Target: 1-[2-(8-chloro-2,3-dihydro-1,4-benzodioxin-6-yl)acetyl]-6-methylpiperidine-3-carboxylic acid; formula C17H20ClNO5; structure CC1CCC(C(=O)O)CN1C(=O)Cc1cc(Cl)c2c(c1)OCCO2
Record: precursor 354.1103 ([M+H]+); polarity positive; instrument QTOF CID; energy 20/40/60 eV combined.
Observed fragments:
mz_array: [91.0548, 98.0972, 111.0002, 126.0922, 138.9951, 144.1029, 155.0266, 157.0062, 165.0112, 183.0217, 336.1006, 354.1105]
intensity_array: [6, 25, 3, 27, 3, 75, 9, 18, 6, 100, 2, 86]
annotation: ["C7H7+", "C6H12N+", "C6H4Cl+", "C7H12NO+", "C7H4ClO+", "C7H14NO2+", "C8H8ClO+", "C7H6ClO2+", "C9H6ClO+", "C9H8ClO2+", "C17H19ClNO4+", "C17H21ClNO5+"]
